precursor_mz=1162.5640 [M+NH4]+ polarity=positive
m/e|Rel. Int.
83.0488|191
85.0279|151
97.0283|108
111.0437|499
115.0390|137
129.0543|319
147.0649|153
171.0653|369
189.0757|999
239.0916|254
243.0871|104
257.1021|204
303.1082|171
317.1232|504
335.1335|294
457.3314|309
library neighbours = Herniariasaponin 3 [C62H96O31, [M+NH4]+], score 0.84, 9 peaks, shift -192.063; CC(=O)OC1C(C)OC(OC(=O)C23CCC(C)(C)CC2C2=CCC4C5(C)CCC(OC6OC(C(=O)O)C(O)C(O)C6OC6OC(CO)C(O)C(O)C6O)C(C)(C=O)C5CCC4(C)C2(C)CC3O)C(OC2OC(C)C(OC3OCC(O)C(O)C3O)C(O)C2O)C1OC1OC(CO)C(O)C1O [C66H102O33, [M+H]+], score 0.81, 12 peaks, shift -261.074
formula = C55H84O25
fragments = 335.1335 C14H23O9+; 317.1232 C14H21O8+; 189.0757 C8H13O5+; 129.0543 C6H9O3+; 111.0437 C6H7O2+
smiles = OC1CC2(C)C(CCC3(C)C2CC=C2C4CC(C)(C)CCC4(C(=O)OC4OC(C)C(OC(C)=O)C(OC5OCC(O)(CO)C5O)C4OC4OC(C)C(O)C(O)C4O)CCC23C)C(C)(C(=O)O)C1OC1OC(C(=O)O)C(O)C(O)C1O
instrument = Orbitrap ID-X
collision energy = NCE 20%
